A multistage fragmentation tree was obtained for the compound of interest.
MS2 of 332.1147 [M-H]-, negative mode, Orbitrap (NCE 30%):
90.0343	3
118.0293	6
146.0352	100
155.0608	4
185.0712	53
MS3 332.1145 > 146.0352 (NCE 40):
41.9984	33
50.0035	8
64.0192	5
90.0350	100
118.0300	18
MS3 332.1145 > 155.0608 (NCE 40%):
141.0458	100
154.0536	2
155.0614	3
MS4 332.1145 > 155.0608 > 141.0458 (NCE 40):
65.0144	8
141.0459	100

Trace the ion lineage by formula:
C18H14N5O2- -(C11H10N2O)-> C7H4N3O-
C18H14N5O2- -(C8H7N3O2)-> C10H7N2- -(CH2)-> C9H5N2-
Based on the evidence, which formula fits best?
C18H15N5O2
Propose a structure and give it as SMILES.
O=C(NCCn1nnc2ccccc2c1=O)c1c[nH]c2ccccc12
